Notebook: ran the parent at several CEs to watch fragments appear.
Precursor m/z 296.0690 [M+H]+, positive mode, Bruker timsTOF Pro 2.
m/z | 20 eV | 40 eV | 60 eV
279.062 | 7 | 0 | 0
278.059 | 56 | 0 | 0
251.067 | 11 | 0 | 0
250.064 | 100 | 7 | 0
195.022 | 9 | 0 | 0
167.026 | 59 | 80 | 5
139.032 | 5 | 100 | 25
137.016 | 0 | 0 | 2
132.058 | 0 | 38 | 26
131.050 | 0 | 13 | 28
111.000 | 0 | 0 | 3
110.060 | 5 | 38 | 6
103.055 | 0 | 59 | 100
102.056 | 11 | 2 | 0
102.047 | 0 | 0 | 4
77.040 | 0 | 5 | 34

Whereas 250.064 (C13H13ClNO2+) is the most intense fragment under gentle conditions, 103.055 (C8H7+) prevails under harsh ones.
Fragments: 278.059 C14H13ClNO3+; 250.064 C13H13ClNO2+; 167.026 C9H8ClO+; 139.032 C8H8Cl+; 131.050 C9H7O+; 110.060 C6H8NO+; 103.055 C8H7+; 102.056 C4H8NO2+
Formula: C14H14ClNO4
Smiles: OC(=O)C1(NC(=O)C2COc3ccc(Cl)cc3C2)CC1
